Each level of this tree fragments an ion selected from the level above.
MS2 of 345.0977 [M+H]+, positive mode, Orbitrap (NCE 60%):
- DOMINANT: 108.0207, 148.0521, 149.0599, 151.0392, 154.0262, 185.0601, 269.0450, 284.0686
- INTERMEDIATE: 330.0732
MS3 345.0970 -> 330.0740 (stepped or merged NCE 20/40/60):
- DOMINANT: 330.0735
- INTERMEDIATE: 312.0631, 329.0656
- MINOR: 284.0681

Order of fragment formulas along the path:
C18H17O7+ -(CH3)-> C17H14O7+
Question: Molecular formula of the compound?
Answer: C18H16O7
Question: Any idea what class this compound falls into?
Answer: Flavonoids / O-methylated flavonoids
Question: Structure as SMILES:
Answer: COc1ccc(-c2cc(=O)c3c(O)c(OC)c(OC)cc3o2)cc1O
Question: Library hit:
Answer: Eupatorin
